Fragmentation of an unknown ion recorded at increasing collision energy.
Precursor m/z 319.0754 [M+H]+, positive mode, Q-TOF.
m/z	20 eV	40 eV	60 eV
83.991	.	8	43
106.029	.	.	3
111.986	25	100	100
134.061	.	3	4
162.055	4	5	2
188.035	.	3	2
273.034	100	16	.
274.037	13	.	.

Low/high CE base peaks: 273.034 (C13H9N2O3S+) / 111.986 (C4H2NOS+).
- Empirical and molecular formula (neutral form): C15H14N2O4S
- Suggested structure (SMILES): CCOC(=O)c1ccc2c(c1)N(C(=O)c1cscn1)CCO2
